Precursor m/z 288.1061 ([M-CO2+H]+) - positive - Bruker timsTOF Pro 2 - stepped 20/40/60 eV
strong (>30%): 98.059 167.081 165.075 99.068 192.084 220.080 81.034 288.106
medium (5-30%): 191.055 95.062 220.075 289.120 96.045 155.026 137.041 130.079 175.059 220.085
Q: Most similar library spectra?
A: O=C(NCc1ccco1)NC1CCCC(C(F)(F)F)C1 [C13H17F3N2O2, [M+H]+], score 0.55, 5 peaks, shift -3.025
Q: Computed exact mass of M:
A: 331.0878
Q: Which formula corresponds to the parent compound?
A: C17H17NO4S
Q: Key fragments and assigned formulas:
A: 165.075 C10H13S+; 99.068 C5H9NO+; 98.059 C5H8NO+
Q: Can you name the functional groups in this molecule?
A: ester; lactam; thioether; benzene ring; furan
Q: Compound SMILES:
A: CN1CCC(Sc2cccc(COC(=O)c3ccco3)c2)C1=O
